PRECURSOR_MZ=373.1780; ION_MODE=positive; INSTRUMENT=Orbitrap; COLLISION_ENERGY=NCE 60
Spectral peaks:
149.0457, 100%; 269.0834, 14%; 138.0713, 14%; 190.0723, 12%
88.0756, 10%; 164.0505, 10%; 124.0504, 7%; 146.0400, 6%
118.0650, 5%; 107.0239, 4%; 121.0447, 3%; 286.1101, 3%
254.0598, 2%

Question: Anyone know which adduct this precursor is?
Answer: [M+H]+
Question: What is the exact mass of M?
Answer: 372.1710
Question: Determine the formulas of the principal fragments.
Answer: 269.0834 C14H10FN4O+, 190.0723 C8H8N5O+, 164.0505 C9H7FNO+, 149.0457 C6H5N4O+, 146.0400 C9H5FN+, 138.0713 C8H9FN+, 118.0650 C8H8N+, 88.0756 C4H10NO+
Question: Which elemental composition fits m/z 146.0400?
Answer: C9H5FN+
Question: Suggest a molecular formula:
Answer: C18H21FN6O2
Question: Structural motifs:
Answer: tertiary amine, aniline nitrogen, benzene ring, morpholine, pyrazole, pyrimidine, aryl fluoride
Question: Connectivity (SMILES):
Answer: C1COCCN1C(CNc1nc2c(cnn2C)c(=O)[nH]1)c1ccc(F)cc1
